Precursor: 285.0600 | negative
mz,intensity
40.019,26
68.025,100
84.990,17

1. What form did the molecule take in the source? [M-H]-
2. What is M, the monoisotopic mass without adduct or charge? 286.0678
3. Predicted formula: C11H9F3N4O2
4. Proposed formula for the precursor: C11H8F3N4O2-
5. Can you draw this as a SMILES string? N(Cc1ccc(OC(F)(F)F)cc1)C(=O)c1cn[nH]n1
6. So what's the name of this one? N-{[4-(trifluoromethoxy)phenyl]methyl}-1H-1,2,3-triazole-4-carboxamide
7. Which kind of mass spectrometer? Orbitrap ID-X
8. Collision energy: NCE 45%
